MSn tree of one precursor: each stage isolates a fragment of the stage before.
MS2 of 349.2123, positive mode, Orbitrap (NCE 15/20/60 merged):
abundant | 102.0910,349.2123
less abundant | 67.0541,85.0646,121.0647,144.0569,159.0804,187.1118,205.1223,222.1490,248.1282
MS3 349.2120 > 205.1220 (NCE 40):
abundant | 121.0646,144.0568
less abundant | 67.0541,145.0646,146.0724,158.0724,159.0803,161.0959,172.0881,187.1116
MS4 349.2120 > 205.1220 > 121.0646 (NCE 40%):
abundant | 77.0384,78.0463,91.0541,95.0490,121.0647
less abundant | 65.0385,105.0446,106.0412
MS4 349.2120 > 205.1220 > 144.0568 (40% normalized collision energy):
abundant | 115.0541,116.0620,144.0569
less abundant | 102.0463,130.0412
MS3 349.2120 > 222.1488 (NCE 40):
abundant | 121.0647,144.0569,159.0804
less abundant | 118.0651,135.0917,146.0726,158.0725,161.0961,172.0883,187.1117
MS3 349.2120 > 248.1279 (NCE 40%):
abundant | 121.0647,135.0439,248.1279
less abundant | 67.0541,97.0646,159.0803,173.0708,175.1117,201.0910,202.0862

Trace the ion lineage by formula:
C19H29N2O4+ -(C6H12N2O2)-> C13H17O2+ -(C5H8O)-> C8H9O+
C19H29N2O4+ -(C6H12N2O2)-> C13H17O2+ -(C3H9O)-> C10H8O+
C19H29N2O4+ -(C6H9NO2)-> C13H20NO2+
C19H29N2O4+ -(C5H11NO)-> C14H18NO3+
Adduct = [M+H]+
Formula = C19H28N2O4
Smiles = COc1ccc(C2(CNC(=O)NC3CCOCC3)CCOCC2)cc1
